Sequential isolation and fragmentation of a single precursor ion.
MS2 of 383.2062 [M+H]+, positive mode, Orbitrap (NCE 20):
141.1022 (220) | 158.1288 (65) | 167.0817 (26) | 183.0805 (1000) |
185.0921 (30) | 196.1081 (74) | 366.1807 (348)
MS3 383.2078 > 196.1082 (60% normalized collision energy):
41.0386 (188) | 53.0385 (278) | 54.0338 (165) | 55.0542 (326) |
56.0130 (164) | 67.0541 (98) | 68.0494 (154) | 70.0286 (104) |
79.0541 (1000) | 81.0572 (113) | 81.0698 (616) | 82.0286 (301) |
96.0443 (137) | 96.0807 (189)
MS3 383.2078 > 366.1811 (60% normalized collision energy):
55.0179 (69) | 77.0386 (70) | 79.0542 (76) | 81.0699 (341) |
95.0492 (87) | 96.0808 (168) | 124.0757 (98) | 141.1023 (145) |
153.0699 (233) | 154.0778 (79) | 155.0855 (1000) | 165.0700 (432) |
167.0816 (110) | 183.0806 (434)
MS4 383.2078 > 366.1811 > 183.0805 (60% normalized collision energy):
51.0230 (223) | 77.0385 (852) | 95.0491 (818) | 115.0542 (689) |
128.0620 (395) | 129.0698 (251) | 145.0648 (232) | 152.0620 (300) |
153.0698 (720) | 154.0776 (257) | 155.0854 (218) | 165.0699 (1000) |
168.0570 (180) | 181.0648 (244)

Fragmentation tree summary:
C21H27N4O3+ -(C12H13NO)-> C9H14N3O2+
C21H27N4O3+ -(H3N)-> C21H24N3O3+ -(C8H13N3O2)-> C13H11O+
formula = C21H26N4O3
smiles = NC(=O)NCC1CCCN(C(=O)NCc2ccccc2Oc2ccccc2)C1
name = 3-[(carbamoylamino)methyl]-N-[(2-phenoxyphenyl)methyl]piperidine-1-carboxamide
